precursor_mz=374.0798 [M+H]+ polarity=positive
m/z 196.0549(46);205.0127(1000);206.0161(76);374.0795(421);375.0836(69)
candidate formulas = C18H16FN3OS2 (+1.7 ppm), C13H16F4NO5P (+6.2 ppm), C15H12ClN7O3 (+9.4 ppm); 149 CHNOPSFCl formulas within 10 ppm
formula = C18H16FN3OS2
smiles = s1c(C(=O)N2CCN(c3nccs3)CC2)ccc1-c1ccc(F)cc1
instrument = Bruker timsTOF Pro 2
collision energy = 20 eV
ccs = 188.0
